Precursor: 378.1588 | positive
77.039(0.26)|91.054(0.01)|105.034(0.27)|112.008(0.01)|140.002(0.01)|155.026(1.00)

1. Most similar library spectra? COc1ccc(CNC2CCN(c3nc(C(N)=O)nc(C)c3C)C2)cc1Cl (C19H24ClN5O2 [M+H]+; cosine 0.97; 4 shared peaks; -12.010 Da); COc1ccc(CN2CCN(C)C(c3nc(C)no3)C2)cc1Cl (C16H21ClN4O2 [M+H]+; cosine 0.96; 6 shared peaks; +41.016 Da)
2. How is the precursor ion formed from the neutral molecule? [M+H]+
3. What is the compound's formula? C19H24ClN3O3
4. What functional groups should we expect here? amide, methoxy, benzene ring, pyrazole, aryl chloride
5. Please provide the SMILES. COc1ccc(CN(C)C(=O)c2nn(C)c3c2CC(C)OC3C)cc1Cl
6. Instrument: Bruker timsTOF Pro 2
7. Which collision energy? 60 eV
8. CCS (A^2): 192.8
